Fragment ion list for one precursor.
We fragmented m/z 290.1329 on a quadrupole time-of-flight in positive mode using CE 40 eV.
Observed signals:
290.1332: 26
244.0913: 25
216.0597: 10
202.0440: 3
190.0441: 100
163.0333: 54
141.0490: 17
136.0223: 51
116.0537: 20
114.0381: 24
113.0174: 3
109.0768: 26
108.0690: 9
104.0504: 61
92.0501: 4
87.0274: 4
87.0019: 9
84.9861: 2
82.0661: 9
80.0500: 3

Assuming [M+H]+, what neutral mass results? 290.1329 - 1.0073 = 289.1256 Da.
Formula: C15H19N3OS, +2.6 ppm, RDBE 8 (one of 26 candidates at 10 ppm).
Fragment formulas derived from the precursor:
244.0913 C13H14N3S+, loss of ethanol (C2H6O)
216.0597 C11H10N3S+, loss of C4H10O
190.0441 C9H8N3S+, loss of C6H12O
163.0333 C8H7N2S+, loss of C7H13NO
92.0501 C6H6N+, loss of C9H14N2OS
87.0019 C2H3N2S+, loss of C13H17NO
82.0661 C5H8N+, loss of C10H12N2OS
Interpreted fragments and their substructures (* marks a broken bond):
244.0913 *C1CCN(c2nc(-c3ccccc3)ns2)CC1
163.0333 *c1nc(-c2ccccc2)ns1
87.0019 *c1nsc(*)n1
82.0661 *C1CCN(*)CC1
The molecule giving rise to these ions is CCOC1CCN(c2nc(-c3ccccc3)ns2)CC1 (C15H19N3OS).
